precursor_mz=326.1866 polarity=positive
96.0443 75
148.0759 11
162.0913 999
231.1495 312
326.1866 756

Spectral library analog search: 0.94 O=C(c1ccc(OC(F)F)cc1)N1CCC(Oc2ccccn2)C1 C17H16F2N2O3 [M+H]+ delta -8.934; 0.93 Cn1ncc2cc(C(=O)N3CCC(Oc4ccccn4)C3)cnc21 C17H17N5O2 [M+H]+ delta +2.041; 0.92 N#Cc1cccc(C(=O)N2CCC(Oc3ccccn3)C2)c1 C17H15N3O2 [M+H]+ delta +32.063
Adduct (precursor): [M+H]+
What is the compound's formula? C19H23N3O2
Annotated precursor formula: C19H24N3O2+
Identify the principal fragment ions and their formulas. 231.1495 C14H19N2O+, 162.0913 C10H12NO+, 96.0443 C5H6NO+
SMILES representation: Cc1nc(C(C)C)ccc1C(=O)N1CCC(Oc2ccccn2)C1
Instrument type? Orbitrap ID-X
Collision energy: NCE 20
